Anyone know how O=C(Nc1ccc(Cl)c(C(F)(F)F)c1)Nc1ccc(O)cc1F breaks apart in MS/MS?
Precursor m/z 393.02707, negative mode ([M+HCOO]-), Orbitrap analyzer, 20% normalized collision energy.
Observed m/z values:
    327.01486/100
    152.01437/91
    347.02035/56
